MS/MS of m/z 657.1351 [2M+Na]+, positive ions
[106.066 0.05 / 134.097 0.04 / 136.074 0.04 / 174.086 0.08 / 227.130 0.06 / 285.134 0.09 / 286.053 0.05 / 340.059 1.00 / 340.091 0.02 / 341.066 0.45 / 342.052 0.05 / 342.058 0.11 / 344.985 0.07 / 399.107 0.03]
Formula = C16H15NO4S
Rdbe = 10
Name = 3-[phenyl(prop-2-en-1-yl)sulfamoyl]benzoic acid
Smiles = C=CCN(c1ccccc1)S(=O)(=O)c1cccc(C(=O)O)c1
Instrument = Bruker timsTOF Pro 2
Collision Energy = 20/40/60 eV combined
Ccs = 243.4
